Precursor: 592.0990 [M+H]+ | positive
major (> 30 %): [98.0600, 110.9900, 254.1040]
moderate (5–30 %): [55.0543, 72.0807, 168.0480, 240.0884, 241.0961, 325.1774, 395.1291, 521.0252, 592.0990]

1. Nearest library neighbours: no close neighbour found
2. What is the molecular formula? C23H26IN7O2S
3. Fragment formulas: 521.0252 C19H18IN6O2S+, 395.1291 C19H19N6O2S+, 325.1774 C17H21N6O+, 168.0480 C8H10NOS+, 110.9900 C5H3OS+, 98.0600 C5H8NO+, 72.0807 C4H10N+, 55.0543 C4H7+
4. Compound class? N-phenylureas
5. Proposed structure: O=C(NCCCNc1nc(Nc2cccc(NC(=O)N3CCCC3)c2)ncc1I)c1cccs1
6. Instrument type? Orbitrap ID-X, MSn scans merged into one pseudo-MS2
7. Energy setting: merged NCE 20/30/40/60
